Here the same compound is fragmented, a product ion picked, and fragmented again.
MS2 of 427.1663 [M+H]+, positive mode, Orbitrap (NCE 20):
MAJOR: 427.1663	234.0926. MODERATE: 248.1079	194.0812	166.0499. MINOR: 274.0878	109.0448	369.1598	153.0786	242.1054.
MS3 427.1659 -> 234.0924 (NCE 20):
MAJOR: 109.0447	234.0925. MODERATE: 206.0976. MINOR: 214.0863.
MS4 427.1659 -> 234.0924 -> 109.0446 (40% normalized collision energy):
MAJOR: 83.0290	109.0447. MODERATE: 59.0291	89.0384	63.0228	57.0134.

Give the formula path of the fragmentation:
C23H24FN2O5+ -(C10H11NO3)-> C13H13FNO2+ -(C6H7NO2)-> C7H6F+
1. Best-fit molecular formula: C23H23FN2O5
2. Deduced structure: c1ccc(COc2cn(CC(=O)Nc3ccc(OC)cc3OC)c(C)cc2=O)c(F)c1
